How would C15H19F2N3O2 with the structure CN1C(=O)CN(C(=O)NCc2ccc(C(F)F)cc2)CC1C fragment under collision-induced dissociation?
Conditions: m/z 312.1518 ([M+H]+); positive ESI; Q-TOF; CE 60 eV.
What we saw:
dominant, > 30 %: m/z 91.0552 141.0518 [C8H7F2+]
intermediate, 5–30 %: m/z 70.0666 [C4H8N+] 72.0816 [C4H10N+] 101.0389 [C8H5+] 126.0101 127.0875 [C6H11N2O+] 128.0081
minor, ≤ 5 %: m/z 90.0350 99.0920 [C5H11N2+] 100.0775 [C5H10NO+] 101.1077 [C5H13N2+] 121.0445 [C8H6F+] 153.0707 154.0726
